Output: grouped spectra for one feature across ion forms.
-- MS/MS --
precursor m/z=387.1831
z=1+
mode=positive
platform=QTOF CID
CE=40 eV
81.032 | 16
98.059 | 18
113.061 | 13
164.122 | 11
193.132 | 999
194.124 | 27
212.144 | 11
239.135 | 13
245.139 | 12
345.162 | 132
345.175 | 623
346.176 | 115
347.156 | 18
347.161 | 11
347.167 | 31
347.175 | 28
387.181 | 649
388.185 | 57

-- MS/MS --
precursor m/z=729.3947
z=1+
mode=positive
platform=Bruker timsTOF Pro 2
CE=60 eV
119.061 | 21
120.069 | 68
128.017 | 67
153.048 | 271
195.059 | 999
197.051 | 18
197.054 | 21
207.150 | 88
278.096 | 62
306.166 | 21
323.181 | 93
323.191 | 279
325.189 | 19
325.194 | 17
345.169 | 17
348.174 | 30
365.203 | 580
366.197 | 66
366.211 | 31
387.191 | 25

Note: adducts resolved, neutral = 364.1939 from 387.1831 as [M+Na]+; 364.1937 from 729.3947 as [2M+H]+.
formula	C18H28N4O2S
fragments	from the [M+Na]+ precursor, 347.167 C18H25N3O2S+; 345.175 C18H25N4OS+; 193.132 C9H18N2NaO+
smiles	c1(CNC2CCC(=O)NC2C(C)(C)C)csc(N(C(C)=O)C2CC2)n1
